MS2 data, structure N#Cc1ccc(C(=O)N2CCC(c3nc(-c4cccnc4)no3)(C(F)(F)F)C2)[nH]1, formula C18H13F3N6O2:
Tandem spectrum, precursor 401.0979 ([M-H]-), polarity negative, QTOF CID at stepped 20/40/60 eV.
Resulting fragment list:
	91.0304 -> 10 C5H3N2-
	133.0209 -> 4
	137.0157 -> 4
	139.0310 -> 3
	146.0360 -> 6 C7H4N3O-
	160.0520 -> 13 C8H6N3O-
	176.0272 -> 13
	184.0156 -> 6
	196.0518 -> 4 C11H6N3O-
	204.0215 -> 6
	223.0633 -> 11
	243.0695 -> 6
	257.0485 -> 7
	283.0822 -> 4 C12H10F3N4O-
	361.0871 -> 12 C18H10FN6O2-
	401.0983 -> 100 C18H12F3N6O2-
CCS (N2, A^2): 187.7
